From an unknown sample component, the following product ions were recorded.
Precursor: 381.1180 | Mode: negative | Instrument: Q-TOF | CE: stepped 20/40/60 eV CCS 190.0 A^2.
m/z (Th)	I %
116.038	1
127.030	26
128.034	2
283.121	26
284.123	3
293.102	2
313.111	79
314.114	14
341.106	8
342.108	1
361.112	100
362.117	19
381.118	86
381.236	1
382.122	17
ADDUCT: [M-H]-
FRAGMENTS: 361.112 C17H15F2N4O3-, 341.106 C17H14FN4O3-, 127.030 C8H3N2-
NEUTRAL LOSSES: FH (hydrogen fluoride) to 361.112
FORMULA: C17H17F3N4O3
SMILES: O=C(c1ccc2c(c1)[nH]c(=O)n2CC(F)(F)F)N1CCN2C(=O)CCC2C1
